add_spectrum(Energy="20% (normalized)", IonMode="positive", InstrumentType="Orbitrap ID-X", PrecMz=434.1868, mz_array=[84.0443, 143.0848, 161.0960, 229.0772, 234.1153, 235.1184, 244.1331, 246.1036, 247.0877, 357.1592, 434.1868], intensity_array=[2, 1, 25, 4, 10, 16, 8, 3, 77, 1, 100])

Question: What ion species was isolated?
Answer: [M+H]+
Question: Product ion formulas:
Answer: 244.1331 C15H18NO2+, 229.0772 C13H10FN2O+, 161.0960 C11H13O+
Question: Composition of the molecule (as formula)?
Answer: C25H24FN3O3
Question: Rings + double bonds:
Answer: 15
Question: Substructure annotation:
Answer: amide; benzene ring; aryl fluoride
Question: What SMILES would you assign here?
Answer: O=C(N1CC(n2nc(-c3cccc(F)c3)ccc2=O)C1)C1(c2ccccc2)CCOCC1
